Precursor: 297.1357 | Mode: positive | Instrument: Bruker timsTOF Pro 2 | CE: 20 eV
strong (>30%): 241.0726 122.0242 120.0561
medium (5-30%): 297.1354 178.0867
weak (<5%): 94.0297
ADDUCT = [M+H]+
NEUTRAL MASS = 296.1273
PRECURSOR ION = C16H17N4O2+
FRAGMENTS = 241.0726 C12H9N4O2+; 120.0561 C6H6N3+
NEUTRAL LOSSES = C4H8 (butene) to 241.0726
FORMULA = C16H16N4O2
RDBE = 11
GROUPS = pyridine
SMILES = CC(C)COc1ncccc1-c1nc(-c2ccccn2)no1
